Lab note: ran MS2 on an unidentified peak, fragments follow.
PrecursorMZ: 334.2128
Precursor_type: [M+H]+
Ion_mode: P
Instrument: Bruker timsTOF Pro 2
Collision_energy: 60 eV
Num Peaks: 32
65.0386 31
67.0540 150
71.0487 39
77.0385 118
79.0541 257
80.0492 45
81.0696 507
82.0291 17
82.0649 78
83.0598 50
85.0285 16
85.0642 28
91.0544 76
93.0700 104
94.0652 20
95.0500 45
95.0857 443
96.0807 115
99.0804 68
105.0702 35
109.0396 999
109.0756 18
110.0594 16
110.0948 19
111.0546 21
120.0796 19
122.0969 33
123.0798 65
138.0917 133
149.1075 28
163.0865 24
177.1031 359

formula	C18H27N3O3
name	3-[1-(3-cyclopentyl-1-methyl-1H-pyrazole-5-carbonyl)piperidin-4-yl]propanoic acid
smiles	C(=O)(O)CCC1CCN(C(=O)c2cc(C3CCCC3)nn2C)CC1
